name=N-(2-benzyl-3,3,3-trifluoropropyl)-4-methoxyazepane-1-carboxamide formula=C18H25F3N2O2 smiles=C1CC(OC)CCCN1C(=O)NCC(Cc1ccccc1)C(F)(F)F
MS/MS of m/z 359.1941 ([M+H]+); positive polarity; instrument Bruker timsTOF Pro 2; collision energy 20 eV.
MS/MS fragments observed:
Big peaks: 156.1029 [C8H14NO2+]	359.1954 [C18H26F3N2O2+]
Mid-size peaks: 102.0560	327.1696 [C17H22F3N2O+]
Small peaks: 98.0978 [C6H12N+]	124.0771
CCS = 175.1
